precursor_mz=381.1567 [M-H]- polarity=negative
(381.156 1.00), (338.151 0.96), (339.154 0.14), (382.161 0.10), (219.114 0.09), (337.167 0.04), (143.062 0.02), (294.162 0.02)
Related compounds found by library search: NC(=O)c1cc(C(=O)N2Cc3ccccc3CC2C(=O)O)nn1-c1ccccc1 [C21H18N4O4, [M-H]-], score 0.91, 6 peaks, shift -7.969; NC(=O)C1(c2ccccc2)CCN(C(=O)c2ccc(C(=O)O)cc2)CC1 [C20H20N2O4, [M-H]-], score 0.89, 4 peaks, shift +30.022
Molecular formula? C20H22N4O4
Neutral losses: CHNO (isocyanic acid) to 338.151, CO2 (carbon dioxide) to 337.167
Present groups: carboxylic acid; amide; benzene ring; pyrrolidine; pyrazole
SMILES: NC(=O)c1cc(C(=O)N2C(C(=O)O)CC3CCCCC32)nn1-c1ccccc1
Which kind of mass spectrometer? Bruker timsTOF Pro 2
Collision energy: 20 eV
Collision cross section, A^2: 192.7
